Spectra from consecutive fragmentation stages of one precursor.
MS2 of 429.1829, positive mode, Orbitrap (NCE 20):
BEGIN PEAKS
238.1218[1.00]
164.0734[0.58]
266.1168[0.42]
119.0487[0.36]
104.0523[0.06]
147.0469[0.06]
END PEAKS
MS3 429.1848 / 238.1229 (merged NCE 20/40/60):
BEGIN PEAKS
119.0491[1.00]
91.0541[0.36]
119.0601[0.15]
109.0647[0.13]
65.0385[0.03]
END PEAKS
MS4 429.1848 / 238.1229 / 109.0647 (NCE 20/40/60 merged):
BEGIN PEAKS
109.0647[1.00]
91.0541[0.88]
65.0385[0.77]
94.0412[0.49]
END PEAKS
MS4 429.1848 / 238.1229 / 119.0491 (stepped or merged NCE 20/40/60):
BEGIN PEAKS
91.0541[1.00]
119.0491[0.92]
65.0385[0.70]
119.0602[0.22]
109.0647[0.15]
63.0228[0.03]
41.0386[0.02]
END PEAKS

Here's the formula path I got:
C23H29N2O4S+, minus C7H13NO3S gives C16H16NO+, minus C8H9N gives C8H7O+
Adduct: [M+H]+
Formula: C23H28N2O4S
Smiles: COC(=O)C(CCSC)NC(=O)C(Cc1ccccc1)NC(=O)c1ccc(C)cc1
